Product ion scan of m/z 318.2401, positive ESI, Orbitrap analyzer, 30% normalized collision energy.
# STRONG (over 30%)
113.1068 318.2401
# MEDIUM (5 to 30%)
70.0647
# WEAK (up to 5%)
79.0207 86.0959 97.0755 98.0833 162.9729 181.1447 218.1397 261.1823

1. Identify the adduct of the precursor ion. [M+H]+
2. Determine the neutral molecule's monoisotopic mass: 317.2328
3. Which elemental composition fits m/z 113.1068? C6H13N2+
4. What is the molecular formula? C16H27N7
5. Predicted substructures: tertiary amine, piperazine, pyrimidine
6. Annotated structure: CCN(CC)c1cc(C)nc2nc(CN3CCN(C)CC3)nn12
7. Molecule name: N,N-DIETHYL-5-METHYL-2-[(4-METHYLPIPERAZIN-1-YL)METHYL]-[1,2,4]TRIAZOLO[1,5-A]PYRIMIDIN-7-AMINE
